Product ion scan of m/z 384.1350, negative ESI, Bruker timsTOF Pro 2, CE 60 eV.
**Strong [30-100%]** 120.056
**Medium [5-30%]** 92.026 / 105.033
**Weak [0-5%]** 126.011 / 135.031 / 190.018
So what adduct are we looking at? [M-H]-
Write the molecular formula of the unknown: C18H20ClN7O
Give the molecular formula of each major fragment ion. 190.018 C9H5ClN3-, 135.031 C5H3N4O-, 120.056 C6H6N3-, 92.026 C4H2N3-
Q: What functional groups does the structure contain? amide, benzene ring, aryl chloride
Enter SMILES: CCCc1nc(C(=O)NC2(c3nnc[nH]3)CCC2)nn1-c1ccccc1Cl
What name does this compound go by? 1-(2-chlorophenyl)-5-propyl-N-[1-(4H-1,2,4-triazol-3-yl)cyclobutyl]-1H-1,2,4-triazole-3-carboxamide
